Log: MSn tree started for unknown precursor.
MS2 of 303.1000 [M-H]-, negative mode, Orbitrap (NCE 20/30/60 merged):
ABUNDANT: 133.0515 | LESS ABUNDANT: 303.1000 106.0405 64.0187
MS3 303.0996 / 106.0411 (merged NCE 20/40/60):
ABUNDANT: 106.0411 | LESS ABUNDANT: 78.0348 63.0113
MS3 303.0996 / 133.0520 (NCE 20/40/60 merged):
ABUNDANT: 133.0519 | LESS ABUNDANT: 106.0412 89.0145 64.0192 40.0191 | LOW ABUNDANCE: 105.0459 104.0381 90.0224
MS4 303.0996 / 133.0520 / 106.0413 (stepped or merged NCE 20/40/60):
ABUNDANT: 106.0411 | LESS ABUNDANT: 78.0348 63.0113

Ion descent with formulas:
C16H11N6O-, minus C10H6N2O gives C6H5N4-, minus CHN gives C5H4N3-
Candidate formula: C16H12N6O. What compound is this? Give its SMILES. Cc1nnc2ccc(C(=O)Nc3cccc4ncccc34)nn12.
